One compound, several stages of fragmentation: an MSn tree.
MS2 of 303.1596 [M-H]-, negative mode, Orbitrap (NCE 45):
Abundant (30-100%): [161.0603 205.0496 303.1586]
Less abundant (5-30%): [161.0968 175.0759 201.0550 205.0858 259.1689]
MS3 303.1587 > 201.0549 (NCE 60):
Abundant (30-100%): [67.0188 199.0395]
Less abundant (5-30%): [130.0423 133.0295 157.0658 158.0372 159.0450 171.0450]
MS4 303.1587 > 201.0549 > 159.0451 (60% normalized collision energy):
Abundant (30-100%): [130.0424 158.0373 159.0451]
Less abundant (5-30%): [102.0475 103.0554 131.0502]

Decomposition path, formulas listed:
C18H23O4- -(C6H14O)-> C12H9O3- -(C2H2O)-> C10H7O2-
Formula	C18H24O4
Class	Benzenoids > Benzene and substituted derivatives > Benzoic acids and derivatives
Name	(R)-7-butyl-6,8-dihydroxy-3-[(3E)-pent-3-en-1-yl]-3,4-dihydroisochromen-1-one
Smiles	c1(CCCC)c(O)cc2c(c1O)C(=O)OC(CCC=CC)C2
